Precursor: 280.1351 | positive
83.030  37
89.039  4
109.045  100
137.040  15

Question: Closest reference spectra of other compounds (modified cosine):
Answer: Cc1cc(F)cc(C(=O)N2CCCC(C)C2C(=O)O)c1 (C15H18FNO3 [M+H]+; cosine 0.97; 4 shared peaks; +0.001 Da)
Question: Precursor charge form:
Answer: [M+H]+
Question: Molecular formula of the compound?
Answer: C15H18FNO3
Question: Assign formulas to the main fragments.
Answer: 137.040 C8H6FO+; 109.045 C7H6F+; 89.039 C7H5+
Question: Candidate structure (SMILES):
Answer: Cc1cc(F)ccc1C(=O)N1CCCC(C)C1C(=O)O
Question: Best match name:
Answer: 1-(4-fluoro-2-methylbenzoyl)-3-methylpiperidine-2-carboxylic acid
Question: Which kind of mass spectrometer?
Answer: Bruker timsTOF Pro 2
Question: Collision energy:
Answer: 60 eV
Question: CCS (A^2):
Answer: 159.5
